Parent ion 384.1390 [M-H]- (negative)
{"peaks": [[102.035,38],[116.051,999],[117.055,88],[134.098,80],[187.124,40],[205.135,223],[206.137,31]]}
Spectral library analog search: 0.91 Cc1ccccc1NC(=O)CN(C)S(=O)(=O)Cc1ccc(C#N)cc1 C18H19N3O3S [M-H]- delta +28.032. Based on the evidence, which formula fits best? C20H23N3O3S. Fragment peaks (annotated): 205.135 C12H17N2O-, 134.098 C9H12N-, 116.051 C8H6N-. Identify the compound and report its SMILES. Cc1cc(C)c(NC(=O)CN(C)S(=O)(=O)Cc2ccc(C#N)cc2)c(C)c1. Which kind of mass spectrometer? Bruker timsTOF Pro 2. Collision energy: 40 eV. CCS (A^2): 192.5.
